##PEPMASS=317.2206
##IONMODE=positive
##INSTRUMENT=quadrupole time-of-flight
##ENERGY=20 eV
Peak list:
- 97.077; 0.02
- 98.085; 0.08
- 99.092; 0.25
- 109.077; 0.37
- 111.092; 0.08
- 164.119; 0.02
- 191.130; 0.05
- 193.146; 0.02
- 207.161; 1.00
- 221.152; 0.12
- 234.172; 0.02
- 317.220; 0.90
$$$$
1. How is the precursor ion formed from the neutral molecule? [M+H]+
2. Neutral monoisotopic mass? 316.2124
3. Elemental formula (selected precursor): C15H25N8+
4. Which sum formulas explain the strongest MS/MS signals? 221.152 C10H17N6+, 207.161 C11H19N4+, 111.092 C6H11N2+, 109.077 C6H9N2+, 99.092 C5H11N2+
5. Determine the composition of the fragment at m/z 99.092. C5H11N2+
6. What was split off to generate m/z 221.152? C5H8N2
7. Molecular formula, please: C15H24N8
8. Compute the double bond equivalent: 8
9. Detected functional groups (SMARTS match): tertiary amine; piperazine; imidazole
10. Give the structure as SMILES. CCn1ccnc1CN1CCN(Cc2nnnn2C2CC2)CC1
